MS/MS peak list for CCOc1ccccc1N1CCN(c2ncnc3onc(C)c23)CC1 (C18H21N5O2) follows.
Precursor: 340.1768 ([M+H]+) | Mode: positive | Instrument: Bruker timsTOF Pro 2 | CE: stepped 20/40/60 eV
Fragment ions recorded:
83.062/8% <C4H7N2+>
122.072/8%
136.077/6% <C8H10NO+>
148.086/6%
149.073/12%
150.067/23%
164.108/10% <C10H14NO+>
176.083/12% <C9H10N3O+>
177.078/74% <C8H9N4O+>
203.094/27% <C10H11N4O+>
340.177/100% <C18H22N5O2+>
Collision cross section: 182.7
